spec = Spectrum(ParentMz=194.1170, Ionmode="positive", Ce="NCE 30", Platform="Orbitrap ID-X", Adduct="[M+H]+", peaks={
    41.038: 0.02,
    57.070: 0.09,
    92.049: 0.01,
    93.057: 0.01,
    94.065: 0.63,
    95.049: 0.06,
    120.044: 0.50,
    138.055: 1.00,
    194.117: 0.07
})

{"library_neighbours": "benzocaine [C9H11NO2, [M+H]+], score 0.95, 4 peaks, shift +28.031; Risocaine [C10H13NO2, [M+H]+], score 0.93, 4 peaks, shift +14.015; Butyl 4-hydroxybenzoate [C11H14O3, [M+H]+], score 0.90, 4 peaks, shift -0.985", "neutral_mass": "193.1103", "candidate_formulas": "C6H16ClN5 (+1.6 ppm), C11H15NO2 (-2.9 ppm)", "formula": "C11H15NO2", "neutral_losses": "C4H8 (butene) to 138.055", "diagnostic_ions": "57.070 = butyl cation", "class": "Benzoic acids and derivatives", "groups": "ester; aniline nitrogen; benzene ring", "smiles": "CCCCOC(=O)c1ccc(N)cc1", "name": "Butyl 4-aminobenzoate"}
